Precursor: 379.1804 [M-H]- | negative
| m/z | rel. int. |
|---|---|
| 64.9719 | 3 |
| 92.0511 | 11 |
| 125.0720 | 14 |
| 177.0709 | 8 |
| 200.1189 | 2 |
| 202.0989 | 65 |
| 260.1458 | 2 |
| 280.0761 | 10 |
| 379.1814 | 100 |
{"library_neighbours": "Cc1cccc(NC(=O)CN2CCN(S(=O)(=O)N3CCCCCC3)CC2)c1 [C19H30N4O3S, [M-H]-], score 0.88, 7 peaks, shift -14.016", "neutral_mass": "380.1882", "candidate_formulas": "C16H30FN2O5P (+0.1 ppm), C18H28N4O3S (-1.4 ppm), C18H25FN4O4 (+4.5 ppm), C14H24N10OS (+5.7 ppm), C19H26F2N4S (+8.0 ppm); 68 CHNOPSFCl formulas within 10 ppm", "formula": "C18H28N4O3S", "precursor_ion": "C18H27N4O3S-", "fragments": "280.0761 C12H14N3O3S-; 202.0989 C11H12N3O-; 125.0720 C6H9N2O-; 92.0511 C6H6N-", "groups": "amide, tertiary amine, sulfonamide, benzene ring, piperazine", "smiles": "O=C(CN1CCN(S(=O)(=O)N2CCCCCC2)CC1)Nc1ccccc1", "instrument": "Bruker timsTOF Pro 2", "collision_energy": "20/40/60 eV combined", "ccs": "185.0"}
